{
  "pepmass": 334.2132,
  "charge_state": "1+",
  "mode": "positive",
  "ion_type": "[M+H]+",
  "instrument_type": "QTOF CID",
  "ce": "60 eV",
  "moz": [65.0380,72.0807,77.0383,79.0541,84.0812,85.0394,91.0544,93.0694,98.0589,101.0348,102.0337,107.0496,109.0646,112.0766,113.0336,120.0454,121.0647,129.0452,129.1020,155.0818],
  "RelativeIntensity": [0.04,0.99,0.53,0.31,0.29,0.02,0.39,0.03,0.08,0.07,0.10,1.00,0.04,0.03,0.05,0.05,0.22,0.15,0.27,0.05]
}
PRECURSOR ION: C18H28N3O3+
FRAGMENTS: 129.1020 C6H13N2O+, 121.0647 C8H9O+, 107.0496 C7H7O+, 91.0544 C7H7+, 84.0812 C5H10N+, 79.0541 C6H7+, 77.0383 C6H5+, 72.0807 C4H10N+
DIAGNOSTIC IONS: 91.0544 = benzyl/tropylium; 77.0383 = phenyl
FORMULA: C18H27N3O3
GROUPS: amide, urea, benzene ring, pyrrolidine
SMILES: CC(C)COc1ccccc1CNC(=O)NCC(=O)N1CCCC1
